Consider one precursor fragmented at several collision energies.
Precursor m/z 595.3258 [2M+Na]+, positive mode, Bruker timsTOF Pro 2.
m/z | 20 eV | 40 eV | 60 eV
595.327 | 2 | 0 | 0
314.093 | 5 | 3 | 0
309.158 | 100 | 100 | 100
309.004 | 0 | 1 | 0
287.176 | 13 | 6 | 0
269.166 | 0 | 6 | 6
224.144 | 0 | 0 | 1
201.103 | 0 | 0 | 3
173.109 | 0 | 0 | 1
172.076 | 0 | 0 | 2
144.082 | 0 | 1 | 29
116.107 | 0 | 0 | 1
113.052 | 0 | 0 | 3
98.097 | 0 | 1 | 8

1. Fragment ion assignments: 309.158 C17H22N2NaO2+; 144.082 C10H10N+
2. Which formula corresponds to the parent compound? C17H22N2O2
3. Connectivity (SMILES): Cc1ccc2c(CC(=O)NCC3CCCC3O)c[nH]c2c1
